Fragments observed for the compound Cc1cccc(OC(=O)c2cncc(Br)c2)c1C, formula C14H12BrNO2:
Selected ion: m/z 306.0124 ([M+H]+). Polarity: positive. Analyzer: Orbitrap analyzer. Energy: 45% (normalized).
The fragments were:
155.9443 (17)(C5H3BrN+)  156.9519 (98)(C5H4BrN+)  173.9546 (34)(C5H5BrNO+)  183.9390 (100)(C6H3BrNO+)  188.9414 (43)  306.0125 (59)(C14H13BrNO2+)
